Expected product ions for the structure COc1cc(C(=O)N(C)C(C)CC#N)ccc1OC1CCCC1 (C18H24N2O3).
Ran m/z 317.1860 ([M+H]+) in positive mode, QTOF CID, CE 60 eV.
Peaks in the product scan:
STRONG (>30%) | 151.039 123.045 110.036 108.021
MEDIUM (5-30%) | 149.048 77.038 93.034 68.049
Ion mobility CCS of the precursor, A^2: 183.1
